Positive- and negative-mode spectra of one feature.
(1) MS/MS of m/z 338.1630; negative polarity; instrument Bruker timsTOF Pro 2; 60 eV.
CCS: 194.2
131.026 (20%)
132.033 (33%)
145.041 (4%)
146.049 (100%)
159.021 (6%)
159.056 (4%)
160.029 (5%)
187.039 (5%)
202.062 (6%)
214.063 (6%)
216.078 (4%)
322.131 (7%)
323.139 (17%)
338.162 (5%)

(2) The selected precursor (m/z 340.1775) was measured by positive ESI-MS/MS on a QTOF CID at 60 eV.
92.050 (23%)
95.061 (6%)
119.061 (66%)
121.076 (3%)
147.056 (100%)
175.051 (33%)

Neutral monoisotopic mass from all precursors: 339.1703 from 338.1630 as [M-H]-; 339.1702 from 340.1775 as [M+H]+.
Formula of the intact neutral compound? C18H21N5O2. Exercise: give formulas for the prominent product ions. from the [M-H]- precursor, 323.139 C17H17N5O2-, 322.131 C17H16N5O2-, 202.062 C10H8N3O2-, 159.021 C8H3N2O2-, 131.026 C7H3N2O-. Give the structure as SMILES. Cn1nccc1C1CCN(C(=O)c2ccc3c(c2)[nH]c(=O)n3C)CC1.
